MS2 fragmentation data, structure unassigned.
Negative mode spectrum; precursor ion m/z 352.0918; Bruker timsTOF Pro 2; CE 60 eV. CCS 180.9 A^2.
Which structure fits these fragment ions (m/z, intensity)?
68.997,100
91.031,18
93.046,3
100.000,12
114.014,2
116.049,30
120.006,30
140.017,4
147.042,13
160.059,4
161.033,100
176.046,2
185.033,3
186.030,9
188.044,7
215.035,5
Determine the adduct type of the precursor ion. [M-H]-
Proposed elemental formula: C16H14F3N3O3
Proposed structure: Cc1cc(C(=O)NC(Cc2ccccc2)C(=O)O)nc(C(F)(F)F)n1
